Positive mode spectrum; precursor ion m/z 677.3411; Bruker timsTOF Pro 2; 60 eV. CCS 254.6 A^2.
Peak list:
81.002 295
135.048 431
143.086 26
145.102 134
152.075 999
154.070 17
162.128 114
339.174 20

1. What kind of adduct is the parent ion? [2M+H]+
2. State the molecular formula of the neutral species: C17H26N2O3S
3. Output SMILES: CC(CCS(C)(=O)=O)NC(=O)NCC1(C)Cc2ccccc2C1
